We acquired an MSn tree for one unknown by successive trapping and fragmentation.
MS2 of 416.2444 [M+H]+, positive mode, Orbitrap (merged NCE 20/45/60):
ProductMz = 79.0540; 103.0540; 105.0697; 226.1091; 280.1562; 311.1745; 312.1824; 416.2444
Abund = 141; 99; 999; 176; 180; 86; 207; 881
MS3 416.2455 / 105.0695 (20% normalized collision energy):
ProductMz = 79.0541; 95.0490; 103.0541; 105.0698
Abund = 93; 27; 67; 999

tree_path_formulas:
C25H30N5O+, minus C17H21N5O gives C8H9+
- Molecular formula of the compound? C25H29N5O
- Annotated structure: COCC1CCN(c2nnc(-c3cn(C)c4ccccc34)n2CCc2ccccc2)C1
